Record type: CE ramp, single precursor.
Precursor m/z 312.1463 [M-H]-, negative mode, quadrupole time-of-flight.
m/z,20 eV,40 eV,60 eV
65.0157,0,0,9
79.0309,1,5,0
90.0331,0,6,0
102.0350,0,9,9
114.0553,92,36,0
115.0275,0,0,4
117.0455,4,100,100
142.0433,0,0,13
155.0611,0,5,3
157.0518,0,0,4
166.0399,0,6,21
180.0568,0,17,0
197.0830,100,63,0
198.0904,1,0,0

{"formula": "C16H19N5O2", "smiles": "CCC(CO)NC(=O)Nc1cc(C)n(-c2cccc(C#N)c2)n1"}
